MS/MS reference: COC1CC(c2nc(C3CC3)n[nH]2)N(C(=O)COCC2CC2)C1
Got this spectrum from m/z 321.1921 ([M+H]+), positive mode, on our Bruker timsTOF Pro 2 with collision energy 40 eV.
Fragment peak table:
```
68.050/9
74.060/45
100.076/12
110.071/45
132.066/34
133.073/9
136.087/34
160.087/100
164.119/7
177.114/21
209.140/19
249.135/11
```
CCS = 179.1
